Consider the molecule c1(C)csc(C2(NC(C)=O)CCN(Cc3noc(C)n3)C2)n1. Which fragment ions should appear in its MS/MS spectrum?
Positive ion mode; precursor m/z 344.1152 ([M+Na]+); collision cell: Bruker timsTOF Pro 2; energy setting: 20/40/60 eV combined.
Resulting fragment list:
80.0484 12 C5H6N+
80.0519 8
100.0199 7
131.0509 7
137.0302 13
138.0372 8 C7H8NS+
138.0708 9
179.0640 100 C9H11N2S+
181.0606 18
238.0963 15
238.1009 14 C11H16N3OS+
344.1197 16
